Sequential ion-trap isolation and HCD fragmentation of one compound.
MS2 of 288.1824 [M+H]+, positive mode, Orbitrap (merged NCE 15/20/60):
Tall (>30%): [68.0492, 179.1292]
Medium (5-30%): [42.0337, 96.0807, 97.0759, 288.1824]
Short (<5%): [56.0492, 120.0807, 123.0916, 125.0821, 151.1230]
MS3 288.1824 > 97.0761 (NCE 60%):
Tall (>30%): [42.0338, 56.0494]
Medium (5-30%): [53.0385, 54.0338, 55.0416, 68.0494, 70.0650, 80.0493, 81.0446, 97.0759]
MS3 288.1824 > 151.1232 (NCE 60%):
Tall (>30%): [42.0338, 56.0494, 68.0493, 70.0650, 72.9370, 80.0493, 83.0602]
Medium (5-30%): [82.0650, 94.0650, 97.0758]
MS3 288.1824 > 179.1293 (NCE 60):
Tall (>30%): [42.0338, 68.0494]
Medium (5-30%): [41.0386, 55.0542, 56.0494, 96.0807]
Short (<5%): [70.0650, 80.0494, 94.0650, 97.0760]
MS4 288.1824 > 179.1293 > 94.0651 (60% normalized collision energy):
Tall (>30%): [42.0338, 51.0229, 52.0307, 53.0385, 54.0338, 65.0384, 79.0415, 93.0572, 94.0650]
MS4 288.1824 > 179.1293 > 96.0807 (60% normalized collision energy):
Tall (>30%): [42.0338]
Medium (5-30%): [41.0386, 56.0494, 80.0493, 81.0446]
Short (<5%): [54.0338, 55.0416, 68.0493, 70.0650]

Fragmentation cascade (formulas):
C15H22N5O+ -(C6H7N3O)-> C9H15N2+
C15H22N5O+ -(C6H7NO)-> C9H15N4+ -(C3H7N3)-> C6H8N+
C15H22N5O+ -(C6H7NO)-> C9H15N4+ -(C3H5N3)-> C6H10N+
FORMULA: C15H21N5O
SMILES: Cc1cccnc1OC1CCN(Cc2cn(C)nn2)CC1
